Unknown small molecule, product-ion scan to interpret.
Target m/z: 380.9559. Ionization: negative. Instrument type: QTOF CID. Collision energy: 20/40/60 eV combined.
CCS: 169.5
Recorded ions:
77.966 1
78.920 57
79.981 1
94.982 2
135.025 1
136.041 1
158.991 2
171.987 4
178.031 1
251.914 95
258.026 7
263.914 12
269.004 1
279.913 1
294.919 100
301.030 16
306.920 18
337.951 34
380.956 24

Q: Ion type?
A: [M-H]-
Q: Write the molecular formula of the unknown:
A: C11H12BrFN2O5S
Q: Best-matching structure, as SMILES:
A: S(=O)(=O)(NCCC(=O)OC)c1cc(C(N)=O)c(F)cc1Br
